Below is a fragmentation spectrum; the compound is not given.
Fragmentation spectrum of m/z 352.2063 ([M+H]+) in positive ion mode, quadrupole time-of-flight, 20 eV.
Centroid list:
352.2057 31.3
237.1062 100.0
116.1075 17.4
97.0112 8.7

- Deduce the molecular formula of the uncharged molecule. C18H29N3O2S
- Elucidated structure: COC1CCCN(C(=O)NCC2CCN(Cc3cccs3)CC2)C1
